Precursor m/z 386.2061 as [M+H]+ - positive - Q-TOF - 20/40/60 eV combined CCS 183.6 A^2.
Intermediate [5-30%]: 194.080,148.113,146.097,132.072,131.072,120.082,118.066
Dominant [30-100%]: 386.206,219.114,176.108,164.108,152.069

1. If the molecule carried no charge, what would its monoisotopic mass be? 385.1977
2. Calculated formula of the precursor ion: C19H27F3N3O2+
3. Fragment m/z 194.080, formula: C8H11F3NO+
4. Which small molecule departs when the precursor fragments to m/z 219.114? C7H12F3N
5. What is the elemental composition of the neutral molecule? C19H26F3N3O2
6. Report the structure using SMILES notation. CC1(C)C(C(F)(F)F)CCN1C(=O)NCc1ccccc1N1CCOCC1
